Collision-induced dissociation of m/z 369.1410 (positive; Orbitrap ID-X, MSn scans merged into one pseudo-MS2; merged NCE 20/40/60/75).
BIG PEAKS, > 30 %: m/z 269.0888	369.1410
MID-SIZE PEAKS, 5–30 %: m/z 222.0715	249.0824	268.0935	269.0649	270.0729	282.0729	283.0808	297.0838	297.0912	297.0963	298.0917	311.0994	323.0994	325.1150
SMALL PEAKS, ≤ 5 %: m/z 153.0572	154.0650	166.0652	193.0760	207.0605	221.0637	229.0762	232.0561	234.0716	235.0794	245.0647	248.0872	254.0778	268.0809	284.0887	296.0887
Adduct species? [M+H]+
Molecular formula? C21H18F2N2O2
SMILES: Oc1c(F)cc(-c2cnccc2-c2ccc(N3CCOCC3)cc2)cc1F
